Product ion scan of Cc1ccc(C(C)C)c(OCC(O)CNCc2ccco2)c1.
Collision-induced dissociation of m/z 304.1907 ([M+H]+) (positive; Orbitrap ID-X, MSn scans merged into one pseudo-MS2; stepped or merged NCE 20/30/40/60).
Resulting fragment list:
Product m/z	rel_int	annotation
53.0384	130	C4H5+
74.0598	28	C3H8NO+
81.0332	1000	C5H5O+
119.0854	25	C9H11+
147.0803	20	C10H11O+
236.1646	134	C14H22NO2+
304.1908	88	C18H26NO3+
